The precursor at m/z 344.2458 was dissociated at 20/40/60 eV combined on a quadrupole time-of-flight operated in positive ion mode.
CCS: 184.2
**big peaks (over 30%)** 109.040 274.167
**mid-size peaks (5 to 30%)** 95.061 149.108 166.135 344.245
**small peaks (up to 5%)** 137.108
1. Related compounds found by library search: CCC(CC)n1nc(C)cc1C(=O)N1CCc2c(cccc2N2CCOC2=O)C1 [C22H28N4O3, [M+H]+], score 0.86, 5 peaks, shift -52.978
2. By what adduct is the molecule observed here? [M+H]+
3. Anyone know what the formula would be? C19H29N5O
4. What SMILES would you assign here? CCC(CC)n1nc(C)cc1C(=O)N1CCC(Cc2cnn(C)c2)C1
5. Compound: 3-methyl-5-{3-[(1-methyl-1H-pyrazol-4-yl)methyl]pyrrolidine-1-carbonyl}-1-(pentan-3-yl)-1H-pyrazole
